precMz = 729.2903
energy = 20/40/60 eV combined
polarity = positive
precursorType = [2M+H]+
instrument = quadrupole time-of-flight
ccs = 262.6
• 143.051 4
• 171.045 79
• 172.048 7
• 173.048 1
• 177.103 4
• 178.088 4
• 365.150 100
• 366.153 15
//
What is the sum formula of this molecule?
C21H20N2O4
Peak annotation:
365.150 C21H21N2O4+, 178.088 C10H12NO2+, 177.103 C10H13N2O+, 171.045 C11H7O2+
Does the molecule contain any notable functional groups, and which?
amide; phenol; benzene ring; piperidine; furan
Annotation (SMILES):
O=C(NC1CCN(C(=O)c2ccco2)CC1)c1cc(O)c2ccccc2c1
